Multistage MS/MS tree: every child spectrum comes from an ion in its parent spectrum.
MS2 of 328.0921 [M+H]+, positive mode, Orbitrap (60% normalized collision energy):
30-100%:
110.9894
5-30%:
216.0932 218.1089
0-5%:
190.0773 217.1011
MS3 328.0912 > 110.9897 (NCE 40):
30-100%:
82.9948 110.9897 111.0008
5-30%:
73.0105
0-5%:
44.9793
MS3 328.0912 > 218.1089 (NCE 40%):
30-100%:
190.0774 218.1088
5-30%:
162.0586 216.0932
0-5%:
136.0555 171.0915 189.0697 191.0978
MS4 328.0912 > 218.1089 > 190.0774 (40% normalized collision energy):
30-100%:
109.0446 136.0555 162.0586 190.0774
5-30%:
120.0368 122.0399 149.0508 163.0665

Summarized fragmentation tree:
C17H15FN3OS+ -(C12H12FN3)-> C5H3OS+
C17H15FN3OS+ -(C5H2OS)-> C12H13FN3+ -(C2H4)-> C10H9FN3+
Q: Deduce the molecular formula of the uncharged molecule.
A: C17H14FN3OS
Q: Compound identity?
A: 2-(2-FLUOROPHENYL)-8-(THIOPHENE-3-CARBONYL)-5H,6H,7H,8H-IMIDAZO[1,2-A]PYRIMIDINE
Q: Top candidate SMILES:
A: c1ccc(-c2cn3c(n2)N(C(=O)c2ccsc2)CCC3)c(F)c1
